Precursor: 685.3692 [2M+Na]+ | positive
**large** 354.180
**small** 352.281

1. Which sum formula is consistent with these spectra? C18H25N3O3
2. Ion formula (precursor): C36H50N6NaO6+
3. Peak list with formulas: 354.180 C18H25N3NaO3+
4. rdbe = 8
5. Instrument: Bruker timsTOF Pro 2
6. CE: stepped 20/40/60 eV
7. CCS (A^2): 269.9
